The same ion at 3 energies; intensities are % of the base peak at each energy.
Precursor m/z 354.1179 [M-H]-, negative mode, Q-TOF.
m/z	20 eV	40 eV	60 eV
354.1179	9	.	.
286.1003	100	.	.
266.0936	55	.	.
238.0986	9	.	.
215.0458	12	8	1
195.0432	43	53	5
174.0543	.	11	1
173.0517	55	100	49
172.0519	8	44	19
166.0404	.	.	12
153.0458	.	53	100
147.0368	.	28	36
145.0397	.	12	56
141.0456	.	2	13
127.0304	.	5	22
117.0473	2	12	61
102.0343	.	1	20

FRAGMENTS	215.0458 C9H6F3N2O-; 172.0519 C9H6N3O-; 147.0368 C8H4FN2-; 145.0397 C8H5N2O-; 127.0304 C8H3N2-; 102.0343 C7H4N-
FORMULA	C15H16F3N5O2
SMILES	C1COCC1n1cc(C(=O)Nc2ccccc2NCC(F)(F)F)nn1
NAME	1-(oxolan-3-yl)-N-{2-[(2,2,2-trifluoroethyl)amino]phenyl}-1H-1,2,3-triazole-4-carboxamide
